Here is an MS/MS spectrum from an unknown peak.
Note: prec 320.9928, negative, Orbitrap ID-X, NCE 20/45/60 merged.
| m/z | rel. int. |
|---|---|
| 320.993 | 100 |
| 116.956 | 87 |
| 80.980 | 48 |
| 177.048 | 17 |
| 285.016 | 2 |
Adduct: [M-H]-
Formula: C14H11ClN2OS2
Smiles: c1cc(CC)c2nc(NC(=O)c3ccc(Cl)s3)sc2c1
